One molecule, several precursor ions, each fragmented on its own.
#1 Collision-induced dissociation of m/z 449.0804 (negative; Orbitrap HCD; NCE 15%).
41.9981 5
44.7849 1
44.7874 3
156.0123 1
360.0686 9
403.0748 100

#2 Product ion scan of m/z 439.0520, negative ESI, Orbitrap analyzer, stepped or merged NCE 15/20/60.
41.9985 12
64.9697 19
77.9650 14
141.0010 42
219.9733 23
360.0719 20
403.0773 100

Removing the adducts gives 404.0822 from 449.0804 as [M+HCOO]-, 404.0826 from 439.0520 as [M+Cl]-.
FORMULA: C14H20N4O6S2
FRAGMENTS: from the [M+Cl]- precursor, 77.9650 NO2S-, 64.9697 HO2S-, 41.9985 CNO-
SMILES: C(N)(=O)NC(=O)C(C)N1CCN(S(=O)(=O)c2cc(C(=O)OC)cs2)CC1
